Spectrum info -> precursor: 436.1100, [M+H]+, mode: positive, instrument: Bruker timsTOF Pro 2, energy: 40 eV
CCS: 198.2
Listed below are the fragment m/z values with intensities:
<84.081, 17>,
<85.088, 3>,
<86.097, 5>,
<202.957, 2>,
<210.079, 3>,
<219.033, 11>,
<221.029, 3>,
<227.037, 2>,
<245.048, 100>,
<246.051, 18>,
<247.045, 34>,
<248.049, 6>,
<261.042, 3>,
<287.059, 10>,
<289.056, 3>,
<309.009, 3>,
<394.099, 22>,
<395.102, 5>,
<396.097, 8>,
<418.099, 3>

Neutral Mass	435.1020
Formula	C20H22ClN3O4S
Fragments	394.099 C18H21ClN3O3S+, 309.009 C13H10ClN2O3S+, 287.059 C15H12ClN2O2+, 245.048 C13H10ClN2O+, 86.097 C5H12N+, 84.081 C5H10N+
Neutral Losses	C2H2O (ketene) to 394.099
Rdbe	11
Smiles	O=S(=O)(c1ccc(Cl)c(C(=O)Nc2ccc(NC(C)=O)cc2)c1)N1CCCCC1
